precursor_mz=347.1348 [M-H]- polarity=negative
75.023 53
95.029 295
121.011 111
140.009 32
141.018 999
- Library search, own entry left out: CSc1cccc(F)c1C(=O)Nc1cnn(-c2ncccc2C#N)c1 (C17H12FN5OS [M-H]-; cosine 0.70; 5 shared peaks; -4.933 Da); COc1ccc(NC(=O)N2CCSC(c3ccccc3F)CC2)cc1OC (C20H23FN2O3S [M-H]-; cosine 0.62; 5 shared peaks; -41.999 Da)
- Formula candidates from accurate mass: C11H20F4N4O4 (0.0 ppm), C17H21FN4OS (+0.2 ppm), C13H26F2O6S (+0.7 ppm), C10H21N8O4P (-0.8 ppm); 68 CHNOPSFCl formulas within 10 ppm
- What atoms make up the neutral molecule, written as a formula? C17H21FN4OS
- Assign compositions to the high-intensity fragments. 141.018 C7H6FS-, 140.009 C7H5FS-, 121.011 C7H5S-, 95.029 C6H4F-, 75.023 C6H3-
- Rings/DBs: 9
- What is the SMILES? CSc1cccc(F)c1C(=O)NC1CCCN(c2ccnn2C)C1
- Instrument: Bruker timsTOF Pro 2
- CE: 20/40/60 eV combined
- Collision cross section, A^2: 183.0
